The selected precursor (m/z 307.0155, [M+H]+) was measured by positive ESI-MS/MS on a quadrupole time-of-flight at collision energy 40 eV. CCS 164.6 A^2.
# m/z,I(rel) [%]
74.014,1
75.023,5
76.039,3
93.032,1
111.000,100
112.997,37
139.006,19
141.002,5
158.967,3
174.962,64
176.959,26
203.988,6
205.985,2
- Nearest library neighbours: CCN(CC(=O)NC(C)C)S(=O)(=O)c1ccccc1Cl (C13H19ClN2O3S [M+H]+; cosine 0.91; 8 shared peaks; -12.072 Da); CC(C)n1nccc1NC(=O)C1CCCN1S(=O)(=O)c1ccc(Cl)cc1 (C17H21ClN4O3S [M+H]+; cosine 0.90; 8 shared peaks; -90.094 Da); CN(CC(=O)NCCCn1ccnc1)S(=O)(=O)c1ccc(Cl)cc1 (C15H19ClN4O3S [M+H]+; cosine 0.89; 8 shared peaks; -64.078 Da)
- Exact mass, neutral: 306.0077
- what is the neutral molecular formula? C10H11ClN2O5S
- Fragment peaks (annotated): 203.988 C7H7ClNO2S+, 174.962 C6H4ClO2S+, 111.000 C6H4Cl+, 75.023 C6H3+
- In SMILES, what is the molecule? O=C(O)CNC(=O)CNS(=O)(=O)c1ccccc1Cl
- What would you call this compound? 2-[2-(2-chlorobenzenesulfonamido)acetamido]acetic acid
